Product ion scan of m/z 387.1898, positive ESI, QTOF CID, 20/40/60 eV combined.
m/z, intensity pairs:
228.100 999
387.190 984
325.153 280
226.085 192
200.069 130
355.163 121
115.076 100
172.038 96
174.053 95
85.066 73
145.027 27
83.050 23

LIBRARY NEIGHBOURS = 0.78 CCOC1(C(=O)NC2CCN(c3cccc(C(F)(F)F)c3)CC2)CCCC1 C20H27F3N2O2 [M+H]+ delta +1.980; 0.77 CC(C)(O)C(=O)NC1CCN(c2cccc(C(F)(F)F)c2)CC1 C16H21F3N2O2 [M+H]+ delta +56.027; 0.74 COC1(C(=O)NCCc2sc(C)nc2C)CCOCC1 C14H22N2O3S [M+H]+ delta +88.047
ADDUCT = [M+H]+
CANDIDATE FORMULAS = C12H25F3N8OS (+0.3 ppm), C20H29F2O3P (+0.7 ppm), C19H25F3N2O3 (+2.1 ppm), C16H27ClF4N4 (-9.1 ppm); 84 CHNOPSFCl formulas within 10 ppm
FORMULA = C19H25F3N2O3
SMILES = COC1(C(=O)NC2CCN(c3cccc(C(F)(F)F)c3)CC2)CCOCC1
NAME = 4-methoxy-N-{1-[3-(trifluoromethyl)phenyl]piperidin-4-yl}oxane-4-carboxamide
